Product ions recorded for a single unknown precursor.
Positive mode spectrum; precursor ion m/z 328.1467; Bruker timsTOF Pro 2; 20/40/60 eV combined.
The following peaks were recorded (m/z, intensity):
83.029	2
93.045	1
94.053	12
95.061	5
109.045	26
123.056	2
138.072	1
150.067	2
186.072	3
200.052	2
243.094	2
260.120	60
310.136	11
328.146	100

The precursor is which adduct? [M+H]+. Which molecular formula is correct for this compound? C18H18FN3O2. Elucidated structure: c1cccc(F)c1CN(C)C(=O)c1ccnc(NC(=O)C2CC2)c1.
